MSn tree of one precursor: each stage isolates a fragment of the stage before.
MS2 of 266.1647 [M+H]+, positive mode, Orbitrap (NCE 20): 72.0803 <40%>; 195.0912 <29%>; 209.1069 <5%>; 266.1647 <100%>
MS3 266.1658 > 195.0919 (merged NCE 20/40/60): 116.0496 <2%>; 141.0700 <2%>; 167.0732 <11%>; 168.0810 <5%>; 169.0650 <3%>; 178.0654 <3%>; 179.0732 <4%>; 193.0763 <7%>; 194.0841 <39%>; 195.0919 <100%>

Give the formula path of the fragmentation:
C17H20N3+ -(C4H9N)-> C13H11N2+
1. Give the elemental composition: C17H19N3
2. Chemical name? mirtazapine
3. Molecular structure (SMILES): C1CN2c3ncccc3Cc3ccccc3C2CN1C
